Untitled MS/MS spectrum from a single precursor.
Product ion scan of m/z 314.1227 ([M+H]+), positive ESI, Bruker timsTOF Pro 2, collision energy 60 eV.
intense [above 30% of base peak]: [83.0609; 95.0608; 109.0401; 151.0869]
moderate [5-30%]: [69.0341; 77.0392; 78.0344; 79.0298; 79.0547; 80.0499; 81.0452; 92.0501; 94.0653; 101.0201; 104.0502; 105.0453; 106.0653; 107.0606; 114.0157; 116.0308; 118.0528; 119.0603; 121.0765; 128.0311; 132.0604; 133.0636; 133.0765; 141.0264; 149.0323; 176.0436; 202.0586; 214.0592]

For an [M+H]+ ion, the uncharged species has mass 314.1227 - 1.0073 = 313.1154 Da.
Mass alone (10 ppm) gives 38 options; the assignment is C13H14F3N5O, error +1.2 ppm, RDBE 8.
With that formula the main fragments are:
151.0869 C8H11N2O+, loss of C5H4F3N3
109.0401 C5H5N2O+, loss of C8H10F3N3
95.0608 C5H7N2+, loss of C8H8F3N3O
83.0609 C4H7N2+, loss of C9H8F3N3O
69.0341 C4H5O+, loss of C9H10F3N5
Fragment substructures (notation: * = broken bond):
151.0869 *C1CCOC1c1ccnn1C
109.0401 *OC(*)c1ccnn1C
95.0608 *C(*)c1ccnn1C
83.0609 *c1ccnn1C
The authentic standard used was N-[(2S,3S)-2-(1-methyl-1H-pyrazol-5-yl)oxolan-3-yl]-6-(trifluoromethyl)pyridazin-3-amine, C13H14F3N5O, SMILES c1(C(F)(F)F)ccc(NC2CCOC2c2ccnn2C)nn1.
